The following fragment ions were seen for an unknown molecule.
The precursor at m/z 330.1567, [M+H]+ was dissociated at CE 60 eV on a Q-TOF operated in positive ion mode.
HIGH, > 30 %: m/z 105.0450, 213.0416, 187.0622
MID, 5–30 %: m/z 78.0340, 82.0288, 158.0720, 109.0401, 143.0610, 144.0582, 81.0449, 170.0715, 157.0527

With [M+H]+ as the ion type, we get M = 330.1567 - 1.0073 = 329.1494.
How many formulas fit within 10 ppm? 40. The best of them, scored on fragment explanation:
C16H19N5O3 +1.9 ppm, 100%
C14H24N3O4P -3.1 ppm, 77%
C14H18F3N5O +9.4 ppm, 87%
Note: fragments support C16H19N5O3 best. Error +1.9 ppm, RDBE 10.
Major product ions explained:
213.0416 C10H5N4O2+, loss of C6H15NO
187.0622 C9H7N4O+, loss of C7H13NO2
157.0527 C8H5N4+, loss of C8H15NO3
78.0340 C5H4N+, loss of C11H16N4O3
Give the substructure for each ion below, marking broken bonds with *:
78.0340 *c1ccccn1
Taken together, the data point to 7-(2-methoxyethyl)-3-propyl-8-(pyridin-2-yl)-2,3,6,7-tetrahydro-1H-purine-2,6-dione (C16H19N5O3; CCCn1c(=O)[nH]c(=O)c2c1nc(-c1ccccn1)n2CCOC).
